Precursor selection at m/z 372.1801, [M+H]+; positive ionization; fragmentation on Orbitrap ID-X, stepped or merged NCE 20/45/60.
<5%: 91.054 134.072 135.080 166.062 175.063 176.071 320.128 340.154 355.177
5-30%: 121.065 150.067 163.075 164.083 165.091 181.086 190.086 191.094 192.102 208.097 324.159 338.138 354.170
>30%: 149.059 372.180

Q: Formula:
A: C21H25NO5
Q: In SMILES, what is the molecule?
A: COc1cc2c(cc1OC)C1Cc3ccc(OC)c(OC)c3C[N+]1([O-])CC2
Q: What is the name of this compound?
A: Corynoxidine
Q: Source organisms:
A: Stephania rotunda, Stephania glabra, Berberis nummularia, Berberis integerrima and 2 more
